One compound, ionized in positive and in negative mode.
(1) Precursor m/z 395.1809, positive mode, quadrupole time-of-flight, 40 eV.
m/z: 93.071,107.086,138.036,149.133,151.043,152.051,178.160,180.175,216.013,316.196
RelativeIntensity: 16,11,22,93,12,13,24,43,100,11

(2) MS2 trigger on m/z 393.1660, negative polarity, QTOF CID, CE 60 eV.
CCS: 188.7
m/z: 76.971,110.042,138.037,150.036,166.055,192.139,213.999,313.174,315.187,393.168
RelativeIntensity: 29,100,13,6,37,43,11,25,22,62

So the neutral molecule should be 394.1736 from 395.1809 as [M+H]+, 394.1733 from 393.1660 as [M-H]-.
From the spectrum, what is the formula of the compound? C20H27FN2O3S
Major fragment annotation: from the [M+H]+ precursor, 316.196 C19H25FN2O+; 216.013 C8H7FNO3S+; 180.175 C12H22N+; 152.051 C8H7FNO+; 138.036 C7H5FNO+
Give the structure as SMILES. CN(CC12CC3CC(CC(C3)C1)C2)C(=O)c1cc(F)ccc1NS(C)(=O)=O
